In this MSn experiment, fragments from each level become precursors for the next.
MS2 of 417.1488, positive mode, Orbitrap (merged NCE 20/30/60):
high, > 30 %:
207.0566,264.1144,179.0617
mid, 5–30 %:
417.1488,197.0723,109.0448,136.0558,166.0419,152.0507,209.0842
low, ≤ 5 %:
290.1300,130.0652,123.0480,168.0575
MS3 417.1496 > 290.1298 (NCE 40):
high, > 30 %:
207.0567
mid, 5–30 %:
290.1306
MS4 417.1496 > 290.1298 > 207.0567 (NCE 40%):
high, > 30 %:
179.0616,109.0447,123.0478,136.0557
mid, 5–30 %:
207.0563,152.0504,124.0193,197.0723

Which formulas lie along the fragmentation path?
C21H23ClFN4O2+ -(C6H6ClN)-> C15H17FN3O2+ -(C5H9N)-> C10H8FN2O2+
1. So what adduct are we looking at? [M+H]+
2. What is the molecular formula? C21H22ClFN4O2
3. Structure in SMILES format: O=C(c1cc(N2CCNC2=O)ccc1F)N1CCCN(c2ccccc2Cl)CC1
